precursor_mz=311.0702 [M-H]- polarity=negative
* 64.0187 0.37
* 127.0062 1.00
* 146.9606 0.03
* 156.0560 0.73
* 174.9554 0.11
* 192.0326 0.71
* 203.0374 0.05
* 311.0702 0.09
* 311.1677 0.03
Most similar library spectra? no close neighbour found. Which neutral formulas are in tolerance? C11H18F2N2O2S2 (-1.0 ppm), C16H13ClN4O (-1.0 ppm), C11H10F2N6O3 (-2.5 ppm), C21H12O3 (-3.7 ppm), C12H14FN4O3P (-4.1 ppm); 34 CHNOPSFCl formulas within 5 ppm. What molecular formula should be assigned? C16H13ClN4O. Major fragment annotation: 192.0326 C9H7ClN3-; 156.0560 C9H6N3-; 64.0187 C4H2N-. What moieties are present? amide; benzene ring; pyridine; pyrazole; aryl chloride. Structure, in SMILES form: Cc1c(C(=O)Nc2ccccc2)cnn1-c1cccnc1Cl. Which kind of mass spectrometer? Orbitrap ID-X. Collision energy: NCE 30.
